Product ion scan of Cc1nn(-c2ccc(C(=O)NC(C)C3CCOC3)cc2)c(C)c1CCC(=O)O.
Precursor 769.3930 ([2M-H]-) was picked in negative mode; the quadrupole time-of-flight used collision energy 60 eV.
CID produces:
199.125 (Intensität 8) 283.145 (Intensität 4) 340.202 (Intensität 23)
366.182 (Intensität 2) 384.192 (Intensität 100)
